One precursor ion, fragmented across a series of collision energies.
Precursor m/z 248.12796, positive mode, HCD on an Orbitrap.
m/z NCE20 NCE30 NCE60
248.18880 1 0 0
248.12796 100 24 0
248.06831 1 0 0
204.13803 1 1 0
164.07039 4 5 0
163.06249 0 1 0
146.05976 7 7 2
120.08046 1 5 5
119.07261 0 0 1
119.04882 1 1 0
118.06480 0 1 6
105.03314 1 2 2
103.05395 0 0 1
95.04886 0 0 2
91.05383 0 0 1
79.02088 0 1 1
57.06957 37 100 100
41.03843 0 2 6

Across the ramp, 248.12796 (C14H18NO3+) is the base peak at the low end and 57.06957 (C4H9+) at the high end.
Question: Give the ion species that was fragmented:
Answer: [M+H]+
Question: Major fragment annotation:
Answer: 57.06957 C4H9+
Question: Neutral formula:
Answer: C14H17NO3
Question: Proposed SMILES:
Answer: c12cc(C(=O)O)ccc1N(C(=O)C(C)(C)C)CC2
